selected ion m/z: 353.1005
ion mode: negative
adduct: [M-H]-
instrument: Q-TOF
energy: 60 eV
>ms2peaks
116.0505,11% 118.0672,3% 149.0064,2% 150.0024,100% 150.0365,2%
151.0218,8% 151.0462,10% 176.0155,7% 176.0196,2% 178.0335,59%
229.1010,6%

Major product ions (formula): 178.0335 C9H8NOS-; 151.0462 C8H9NS-. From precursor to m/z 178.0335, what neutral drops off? C7H13NO2S. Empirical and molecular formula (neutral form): C16H22N2O3S2. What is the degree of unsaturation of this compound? 7. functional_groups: amide, thioether, morpholine, thiophene. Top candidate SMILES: O=C(CSC)Nc1sc2c(c1C(=O)N1CCOCC1)CCCC2.
